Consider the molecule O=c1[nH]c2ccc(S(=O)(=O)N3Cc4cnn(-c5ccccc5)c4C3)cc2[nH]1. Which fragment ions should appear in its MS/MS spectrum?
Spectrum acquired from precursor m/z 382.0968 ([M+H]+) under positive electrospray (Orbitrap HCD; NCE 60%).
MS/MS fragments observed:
intense [> 30 %]: m/z 130.0652 157.0761 [C10H9N2+] 184.0870 [C11H10N3+]
moderate [5–30 %]: m/z 81.0447 [C4H5N2+] 83.0603 105.0447 [C6H5N2+] 144.0682 [C9H8N2+] 149.0346 151.0502 158.0838 [C10H10N2+] 169.0761 [C11H9N2+] 183.0793
